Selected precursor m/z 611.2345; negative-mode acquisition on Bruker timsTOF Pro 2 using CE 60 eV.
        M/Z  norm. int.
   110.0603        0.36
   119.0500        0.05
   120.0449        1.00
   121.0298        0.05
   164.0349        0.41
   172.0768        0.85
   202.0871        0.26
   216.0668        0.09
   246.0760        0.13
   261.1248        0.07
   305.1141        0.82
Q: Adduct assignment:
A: [2M-H]-
Q: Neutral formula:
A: C15H18N2O5
Q: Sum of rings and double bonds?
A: 8
Q: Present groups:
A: carboxylic acid, amide, benzene ring
Q: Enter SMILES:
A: NC(=O)CC1(NC(=O)c2ccc(C(=O)O)cc2)CCOCC1
